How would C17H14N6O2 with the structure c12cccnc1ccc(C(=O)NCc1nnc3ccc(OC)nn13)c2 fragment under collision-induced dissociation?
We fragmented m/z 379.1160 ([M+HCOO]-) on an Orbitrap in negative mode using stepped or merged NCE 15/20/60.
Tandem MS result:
41.003:2[C2HO-] 41.998:2[CNO-] 44.998:59 79.006:4 121.065:2 142.053:9[C9H6N2-] 143.061:14[C9H7N2-] 146.046:6 195.056:4 196.051:2 245.108:9 247.124:12 301.084:5[C16H9N6O-] 319.094:4[C16H11N6O2-] 333.110:100[C17H13N6O2-]
